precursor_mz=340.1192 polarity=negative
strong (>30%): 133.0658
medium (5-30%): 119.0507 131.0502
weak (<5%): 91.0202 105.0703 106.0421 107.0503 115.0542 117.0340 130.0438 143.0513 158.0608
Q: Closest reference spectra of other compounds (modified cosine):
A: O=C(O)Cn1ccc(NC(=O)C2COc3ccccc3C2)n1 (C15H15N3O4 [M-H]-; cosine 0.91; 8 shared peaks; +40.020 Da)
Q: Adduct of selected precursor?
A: [M-H]-
Q: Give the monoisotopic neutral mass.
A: 341.1263
Q: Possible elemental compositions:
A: C19H19NO5 (+0.5 ppm), C20H15N5O (-3.5 ppm), C11H22Cl2FN7 (-9.7 ppm); 61 CHNOPSFCl formulas within 10 ppm
Q: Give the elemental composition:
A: C19H19NO5
Q: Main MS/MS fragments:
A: 133.0658 C9H9O-; 131.0502 C9H7O-; 119.0507 C8H7O-
Q: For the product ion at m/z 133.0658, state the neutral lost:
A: C10H9NO4
Q: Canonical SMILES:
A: c1c(CNC(=O)C2CCOc3ccccc32)ccc(OC)c1C(=O)O
Q: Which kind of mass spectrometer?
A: Bruker timsTOF Pro 2
Q: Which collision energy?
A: 60 eV
Q: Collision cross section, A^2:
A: 184.3
